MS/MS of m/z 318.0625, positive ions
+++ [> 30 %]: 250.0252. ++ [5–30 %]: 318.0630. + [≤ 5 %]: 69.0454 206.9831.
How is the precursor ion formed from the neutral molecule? [M+H]+. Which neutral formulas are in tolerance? C10H14F3NO5S (+2.4 ppm), C13H11ClF3N3O (+3.0 ppm), C14H12N3O4P (-4.2 ppm), C11H7F4N5O2 (+5.2 ppm); 66 CHNOPSFCl formulas within 10 ppm. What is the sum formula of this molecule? C13H11ClF3N3O. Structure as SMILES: O=C(NCCn1ccnc1)c1cc(Cl)cc(C(F)(F)F)c1. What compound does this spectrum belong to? 3-chloro-N-[2-(1H-imidazol-1-yl)ethyl]-5-(trifluoromethyl)benzamide. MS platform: Bruker timsTOF Pro 2. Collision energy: 20 eV. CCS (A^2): 174.2.
